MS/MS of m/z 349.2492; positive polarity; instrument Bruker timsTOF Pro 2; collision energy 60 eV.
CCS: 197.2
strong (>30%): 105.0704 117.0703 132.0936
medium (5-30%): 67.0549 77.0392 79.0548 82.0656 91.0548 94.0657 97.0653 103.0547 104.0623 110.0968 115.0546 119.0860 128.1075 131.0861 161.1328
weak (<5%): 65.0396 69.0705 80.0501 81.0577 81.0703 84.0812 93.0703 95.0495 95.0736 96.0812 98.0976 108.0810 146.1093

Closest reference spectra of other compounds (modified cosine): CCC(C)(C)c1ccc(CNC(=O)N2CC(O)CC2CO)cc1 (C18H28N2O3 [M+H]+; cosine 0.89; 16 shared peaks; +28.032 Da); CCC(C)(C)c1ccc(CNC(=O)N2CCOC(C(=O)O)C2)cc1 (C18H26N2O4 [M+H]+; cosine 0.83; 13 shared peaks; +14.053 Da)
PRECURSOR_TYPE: [M+H]+
Calc. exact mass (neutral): 348.2413
Anyone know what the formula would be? C20H32N2O3
Report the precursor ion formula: C20H33N2O3+
Peak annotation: 132.0936 C10H12+, 117.0703 C9H9+, 97.0653 C6H9O+
Diagnostic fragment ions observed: 91.0548 = benzyl/tropylium; 77.0392 = phenyl
SMILES: CCC(C)(C)c1ccc(CNC(=O)N(C)CC2(O)CCOCC2)cc1
Which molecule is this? 1-[(4-hydroxyoxan-4-yl)methyl]-1-methyl-3-{[4-(2-methylbutan-2-yl)phenyl]methyl}urea
